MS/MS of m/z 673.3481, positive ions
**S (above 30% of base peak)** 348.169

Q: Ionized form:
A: [2M+Na]+
Q: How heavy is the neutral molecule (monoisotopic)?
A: 325.1790
Q: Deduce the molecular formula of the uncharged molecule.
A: C19H23N3O2
Q: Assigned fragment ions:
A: 348.169 C19H23N3NaO2+
Q: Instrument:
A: Bruker timsTOF Pro 2
Q: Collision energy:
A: 40 eV
Q: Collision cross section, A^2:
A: 261.5
